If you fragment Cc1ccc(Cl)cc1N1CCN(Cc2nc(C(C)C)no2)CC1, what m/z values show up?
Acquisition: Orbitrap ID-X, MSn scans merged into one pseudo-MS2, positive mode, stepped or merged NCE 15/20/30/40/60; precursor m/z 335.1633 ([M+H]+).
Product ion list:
mz,intensity,formula
42.034,25,C2H4N+
70.065,70,C4H8N+
77.038,2,C6H5+
103.054,4,C8H7+
115.054,2,C9H7+
117.057,26,C8H7N+
125.015,8,C7H6Cl+
130.065,9,C9H8N+
144.081,24,C10H10N+
145.088,24,C10H11N+
151.018,2,
152.026,9,C8H7ClN+
164.026,6,C9H7ClN+
166.042,2,C9H9ClN+
180.057,42,C10H11ClN+
193.053,3,C10H10ClN2+
208.076,18,
223.100,100,C12H16ClN2+
335.163,11,C17H24ClN4O+
